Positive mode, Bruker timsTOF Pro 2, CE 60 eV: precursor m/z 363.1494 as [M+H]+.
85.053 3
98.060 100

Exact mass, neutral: 362.1413
Formula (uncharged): C17H22N4O3S
Determine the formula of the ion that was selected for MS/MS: C17H23N4O3S+
Annotate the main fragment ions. 98.060 C5H8NO+
Output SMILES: O=C(CN1CCOCC1c1nc(-c2cccs2)no1)NCC1CCC1
Compound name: N-(cyclobutylmethyl)-2-{3-[3-(thiophen-2-yl)-1,2,4-oxadiazol-5-yl]morpholin-4-yl}acetamide
